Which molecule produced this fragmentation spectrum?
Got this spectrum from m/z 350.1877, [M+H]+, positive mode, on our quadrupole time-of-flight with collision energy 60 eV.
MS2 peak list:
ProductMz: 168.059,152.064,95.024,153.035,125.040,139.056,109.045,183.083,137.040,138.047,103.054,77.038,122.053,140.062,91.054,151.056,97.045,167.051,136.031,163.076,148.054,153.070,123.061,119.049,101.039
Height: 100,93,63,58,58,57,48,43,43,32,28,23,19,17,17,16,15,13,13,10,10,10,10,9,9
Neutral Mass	349.1802
Precursor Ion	C18H25FN3O3+
Formula	C18H24FN3O3
Rdbe	8
Groups	amide; methoxy; benzene ring; pyrazole; aryl fluoride
Smiles	COc1cc(F)c(C(C)NC(=O)c2cnn(C(C)(C)C)c2)cc1OC
